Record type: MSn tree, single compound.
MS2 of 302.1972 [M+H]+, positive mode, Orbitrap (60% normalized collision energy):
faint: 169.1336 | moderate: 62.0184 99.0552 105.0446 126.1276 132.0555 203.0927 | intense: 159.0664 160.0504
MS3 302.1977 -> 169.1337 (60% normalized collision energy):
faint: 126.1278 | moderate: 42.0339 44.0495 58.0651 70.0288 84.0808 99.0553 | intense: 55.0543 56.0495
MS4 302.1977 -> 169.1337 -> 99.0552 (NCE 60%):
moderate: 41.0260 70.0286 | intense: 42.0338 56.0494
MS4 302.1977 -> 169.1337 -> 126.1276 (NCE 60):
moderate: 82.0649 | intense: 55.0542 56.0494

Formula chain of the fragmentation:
C16H24N5O+ -(C7H7N3)-> C9H17N2O+ -(C5H10)-> C4H7N2O+
C16H24N5O+ -(C7H7N3)-> C9H17N2O+ -(CHNO)-> C8H16N+
Q: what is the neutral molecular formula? C16H23N5O. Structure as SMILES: CC1CCCN(CCNC(=O)c2c(N)nn3ccccc23)C1.
